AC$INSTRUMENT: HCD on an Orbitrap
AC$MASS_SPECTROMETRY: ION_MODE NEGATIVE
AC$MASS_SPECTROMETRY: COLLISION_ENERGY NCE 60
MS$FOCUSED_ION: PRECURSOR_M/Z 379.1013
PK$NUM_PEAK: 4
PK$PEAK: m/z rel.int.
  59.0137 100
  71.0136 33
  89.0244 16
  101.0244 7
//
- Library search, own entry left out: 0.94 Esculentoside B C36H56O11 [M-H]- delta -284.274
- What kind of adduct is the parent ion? [M+Cl]-
- Elemental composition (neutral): C12H24O11
- The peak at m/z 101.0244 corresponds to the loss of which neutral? C8H19ClO8
- Characteristic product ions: 59.0137 = acetate or sugar cross-ring ion
- Compound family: Fatty Acyls / Fatty acyl glycosides
- Give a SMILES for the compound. OCC(O)C(O)C(OC1OC(CO)C(O)C(O)C1O)C(O)CO
